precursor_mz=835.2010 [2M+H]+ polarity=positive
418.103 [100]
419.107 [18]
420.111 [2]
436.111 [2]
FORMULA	C18H11F4N7O
PRECURSOR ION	C36H23F8N14O2+
FRAGMENTS	418.103 C18H12F4N7O+
RDBE	15
INSTRUMENT	Bruker timsTOF Pro 2
COLLISION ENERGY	20 eV
CCS	275.1
